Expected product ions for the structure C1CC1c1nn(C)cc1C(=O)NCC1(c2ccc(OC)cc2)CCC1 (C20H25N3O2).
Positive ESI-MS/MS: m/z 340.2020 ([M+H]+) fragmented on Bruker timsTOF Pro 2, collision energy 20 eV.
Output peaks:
| m/z | rel. int. | ion |
|---|---|---|
| 149.072 | 100 | C8H9N2O+ |
| 340.202 | 50 | C20H26N3O2+ |
| 175.113 | 29 | C12H15O+ |
| 199.100 | 24 | C13H13NO+ |
| 166.098 | 20 | C8H12N3O+ |
| 121.065 | 14 | C8H9O+ |
| 232.145 | 4 | C13H18N3O+ |
CCS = 183.3
